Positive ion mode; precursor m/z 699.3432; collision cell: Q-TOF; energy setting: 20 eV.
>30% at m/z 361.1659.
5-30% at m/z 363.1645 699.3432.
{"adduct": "[2M+Na]+", "neutral_mass": "338.1761", "formula": "C18H27ClN2O2"}
